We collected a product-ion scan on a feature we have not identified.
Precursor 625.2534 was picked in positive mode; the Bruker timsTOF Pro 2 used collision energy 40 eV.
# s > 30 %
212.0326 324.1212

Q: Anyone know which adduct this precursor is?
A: [2M+Na]+
Q: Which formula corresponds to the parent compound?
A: C17H19NO4
Q: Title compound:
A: 2-methoxycyclohexyl 2-phenyl-1,3-oxazole-4-carboxylate
Q: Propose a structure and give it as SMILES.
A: COC1CCCCC1OC(=O)c1coc(-c2ccccc2)n1
